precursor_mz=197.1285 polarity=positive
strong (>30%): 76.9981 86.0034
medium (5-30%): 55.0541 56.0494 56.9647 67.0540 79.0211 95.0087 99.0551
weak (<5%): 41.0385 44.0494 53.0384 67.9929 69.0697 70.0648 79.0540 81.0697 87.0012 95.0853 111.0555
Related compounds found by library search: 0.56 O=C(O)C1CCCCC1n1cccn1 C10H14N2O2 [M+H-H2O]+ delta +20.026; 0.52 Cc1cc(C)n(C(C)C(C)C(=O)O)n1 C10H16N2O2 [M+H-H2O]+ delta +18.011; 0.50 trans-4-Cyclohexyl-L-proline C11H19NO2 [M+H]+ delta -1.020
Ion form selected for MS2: [M+H-H2O]+
Formulas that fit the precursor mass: C10H18N2O3 (+0.2 ppm)
Neutral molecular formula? C10H18N2O3
Double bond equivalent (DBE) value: 3
Assigned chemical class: Fatty acids and conjugates
Biosynthetic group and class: Alkaloids; Histidine alkaloids; Imidazole alkaloids
Connectivity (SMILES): C(CCCCC1NC(=O)NC1C)C(=O)O
Structure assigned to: d-Desthiobiotin
Q: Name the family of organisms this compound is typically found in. Enterobacteriaceae
Instrument: Orbitrap ID-X
Energy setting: 60% (normalized)
